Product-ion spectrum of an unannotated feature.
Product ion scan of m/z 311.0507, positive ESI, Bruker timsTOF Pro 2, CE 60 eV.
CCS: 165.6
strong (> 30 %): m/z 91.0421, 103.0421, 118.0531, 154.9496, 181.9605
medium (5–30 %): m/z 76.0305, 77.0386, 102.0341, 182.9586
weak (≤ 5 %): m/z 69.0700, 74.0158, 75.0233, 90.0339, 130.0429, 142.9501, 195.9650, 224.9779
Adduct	[M+H]+
Formula	C12H15BrN4O
Rdbe	7
Smiles	CC(C)(O)CCn1nnc(-c2ccc(Br)cc2)n1
